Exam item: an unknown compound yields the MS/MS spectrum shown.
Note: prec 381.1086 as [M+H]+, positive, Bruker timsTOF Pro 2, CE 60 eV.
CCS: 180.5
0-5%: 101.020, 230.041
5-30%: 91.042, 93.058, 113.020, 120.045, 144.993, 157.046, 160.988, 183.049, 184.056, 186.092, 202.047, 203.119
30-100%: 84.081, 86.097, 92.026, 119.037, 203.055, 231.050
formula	C18H18F2N2O3S
groups	amide, aniline nitrogen, sulfonamide, benzene ring, piperidine, aryl fluoride
smiles	O=C(c1ccccc1NS(=O)(=O)c1ccc(F)cc1F)N1CCCCC1
